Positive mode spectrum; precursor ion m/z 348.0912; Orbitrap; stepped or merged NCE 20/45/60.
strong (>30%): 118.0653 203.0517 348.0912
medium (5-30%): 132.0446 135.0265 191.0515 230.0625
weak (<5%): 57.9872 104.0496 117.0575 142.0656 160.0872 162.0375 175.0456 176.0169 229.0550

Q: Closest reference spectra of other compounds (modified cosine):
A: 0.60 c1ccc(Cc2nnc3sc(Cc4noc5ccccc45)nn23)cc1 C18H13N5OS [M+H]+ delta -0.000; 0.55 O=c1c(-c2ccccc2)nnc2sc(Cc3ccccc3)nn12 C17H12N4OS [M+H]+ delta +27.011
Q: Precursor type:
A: [M+H]+
Q: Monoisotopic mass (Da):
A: 347.0841
Q: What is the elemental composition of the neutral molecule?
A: C18H13N5OS
Q: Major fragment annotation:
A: 132.0446 C8H6NO+; 104.0496 C7H6N+
Q: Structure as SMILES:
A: n1c(Cc2noc3ccccc23)sc2nnc(-c3cccc(C)c3)n12
